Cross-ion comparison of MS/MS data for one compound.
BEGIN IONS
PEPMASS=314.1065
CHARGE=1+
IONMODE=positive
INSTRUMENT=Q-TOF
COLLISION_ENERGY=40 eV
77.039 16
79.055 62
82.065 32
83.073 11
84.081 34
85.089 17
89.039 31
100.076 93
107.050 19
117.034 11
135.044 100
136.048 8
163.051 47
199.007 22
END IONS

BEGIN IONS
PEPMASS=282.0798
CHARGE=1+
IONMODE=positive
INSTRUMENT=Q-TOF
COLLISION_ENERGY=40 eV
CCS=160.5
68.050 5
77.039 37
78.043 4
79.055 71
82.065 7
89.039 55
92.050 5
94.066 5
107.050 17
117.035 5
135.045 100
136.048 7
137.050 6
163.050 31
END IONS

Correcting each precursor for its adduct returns 313.0992 from 314.1065 as [M+H]+, 313.0987 from 282.0798 as [M+H-CH3OH]+.
- Elemental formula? C14H19NO5S
- Major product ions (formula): from the [M+H]+ precursor, 100.076 C5H10NO+, 89.039 C7H5+, 84.081 C5H10N+, 82.065 C5H8N+, 79.055 C6H7+
- Candidate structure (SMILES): COC1CCN(S(=O)(=O)c2ccc(CC(=O)O)cc2)CC1
